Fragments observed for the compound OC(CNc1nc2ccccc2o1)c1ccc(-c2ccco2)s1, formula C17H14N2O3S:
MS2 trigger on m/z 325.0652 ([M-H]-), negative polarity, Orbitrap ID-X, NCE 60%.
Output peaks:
ProductMz	relative abundance
175.0504	0.08
149.0058	0.14
134.0240	0.04
132.0321	1.00
121.0109	0.03
118.0291	0.26
108.0449	0.02
65.9979	0.05
56.9798	0.12
